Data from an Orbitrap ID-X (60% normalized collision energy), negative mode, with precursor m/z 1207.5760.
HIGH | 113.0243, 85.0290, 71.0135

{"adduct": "[M-H]-", "formula": "C57H92O27", "fragments": "113.0243 C5H5O3-, 85.0290 C4H5O2-, 71.0135 C3H3O2-", "diagnostic_ions": "113.0243 = hexuronic-acid or hexose ring fragment", "smiles": "CC1OC(OC2C(OC(=O)C34CCC(C)(C)CC3C3=CCC5C6(C)CC(O)C(OC7OC(CO)C(O)C(O)C7O)C(C)(CO)C6C(O)CC5(C)C3(C)CC4)OCC(O)C2O)C(O)C(O)C1OC1OCC(O)C(OC2OCC(O)(CO)C2O)C1O", "name": "Butyroside A", "reported_from": "Diploknema butyracea, Argania spinosa"}
